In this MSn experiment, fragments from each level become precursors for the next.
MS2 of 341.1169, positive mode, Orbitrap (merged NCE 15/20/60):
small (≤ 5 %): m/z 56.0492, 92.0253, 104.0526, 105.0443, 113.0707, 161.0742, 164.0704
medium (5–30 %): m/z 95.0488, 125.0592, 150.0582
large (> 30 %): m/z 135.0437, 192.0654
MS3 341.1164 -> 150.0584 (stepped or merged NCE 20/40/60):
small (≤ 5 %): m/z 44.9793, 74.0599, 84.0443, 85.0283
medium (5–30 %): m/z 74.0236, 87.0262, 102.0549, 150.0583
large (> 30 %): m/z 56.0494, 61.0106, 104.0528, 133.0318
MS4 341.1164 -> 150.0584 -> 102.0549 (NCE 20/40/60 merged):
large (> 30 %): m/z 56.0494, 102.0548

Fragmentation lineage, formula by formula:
C15H21N2O5S+ -(C10H9NO3)-> C5H12NO2S+ -(CH4S)-> C4H8NO2+
Adduct: [M+H]+
Formula: C15H20N2O5S
Smiles: COc1ccc(C(=O)NCC(=O)NC(CCSC)C(=O)O)cc1
